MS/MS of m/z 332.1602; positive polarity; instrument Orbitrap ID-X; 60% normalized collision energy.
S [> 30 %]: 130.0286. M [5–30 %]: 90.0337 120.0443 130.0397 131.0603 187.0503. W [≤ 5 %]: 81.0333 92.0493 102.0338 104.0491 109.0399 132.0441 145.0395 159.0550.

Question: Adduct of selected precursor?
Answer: [M+H]+
Question: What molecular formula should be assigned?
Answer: C17H21N3O4
Question: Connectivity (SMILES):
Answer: COCC1(O)CCN(C(=O)c2ccccc2-c2nc(C)no2)CC1
